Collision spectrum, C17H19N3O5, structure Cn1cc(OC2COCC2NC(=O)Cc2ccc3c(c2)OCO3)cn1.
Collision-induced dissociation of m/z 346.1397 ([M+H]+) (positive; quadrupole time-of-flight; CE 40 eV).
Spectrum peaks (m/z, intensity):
135.0446(1.00) <C8H7O2+>, 99.0560(0.16) <C4H7N2O+>, 184.1086(0.15) <C8H14N3O2+>, 111.0558(0.07) <C5H7N2O+>, 167.0820(0.06) <C8H11N2O2+>, 232.0973(0.05) <C13H14NO3+>, 137.0715(0.04) <C7H9N2O+>, 86.0608(0.04) <C4H8NO+>, 114.0556(0.04) <C5H8NO2+>, 139.0870(0.03) <C7H11N2O+>, 77.0393(0.03) <C6H5+>, 125.0716(0.03) <C6H9N2O+>, 155.0821(0.02) <C7H11N2O2+>, 149.0715(0.02) <C8H9N2O+>, 157.0979(0.02) <C7H13N2O2+>
CCS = 172.2
